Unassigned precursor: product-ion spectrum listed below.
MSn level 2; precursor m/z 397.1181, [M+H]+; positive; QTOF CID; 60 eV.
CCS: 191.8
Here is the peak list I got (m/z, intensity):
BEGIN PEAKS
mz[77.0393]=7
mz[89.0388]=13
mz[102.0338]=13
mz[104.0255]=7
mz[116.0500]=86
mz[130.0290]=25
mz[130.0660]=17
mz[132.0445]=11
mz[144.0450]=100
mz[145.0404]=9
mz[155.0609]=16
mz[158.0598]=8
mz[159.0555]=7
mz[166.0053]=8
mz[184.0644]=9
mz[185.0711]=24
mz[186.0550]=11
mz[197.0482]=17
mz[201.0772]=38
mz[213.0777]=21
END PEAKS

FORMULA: C19H17ClN6O2
GROUPS: amide; aniline nitrogen; benzene ring; pyrimidine; aryl chloride
SMILES: c1(C(=O)NC)ccc(NCc2nnc3n(C)c(=O)c4ccccc4n23)cc1Cl
NAME: 2-chloro-N-methyl-4-[({4-methyl-5-oxo-4H,5H-[1,2,4]triazolo[4,3-a]quinazolin-1-yl}methyl)amino]benzamide
